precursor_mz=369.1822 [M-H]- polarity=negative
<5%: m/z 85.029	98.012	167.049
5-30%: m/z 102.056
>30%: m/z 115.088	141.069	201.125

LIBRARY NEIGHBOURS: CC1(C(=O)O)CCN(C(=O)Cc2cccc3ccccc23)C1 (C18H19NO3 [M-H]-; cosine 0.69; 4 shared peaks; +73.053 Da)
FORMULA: C21H26N2O4
FRAGMENTS: 201.125 C9H17N2O3-, 167.049 C12H7O-, 141.069 C11H9-, 115.088 C5H11N2O-, 102.056 C4H8NO2-
GROUPS: carboxylic acid, amide, benzene ring
SMILES: CC(CNC(=O)C(NC(=O)Cc1ccc2ccccc2c1)C(C)C)C(=O)O
INSTRUMENT: Bruker timsTOF Pro 2
COLLISION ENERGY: 40 eV
CCS: 188.5
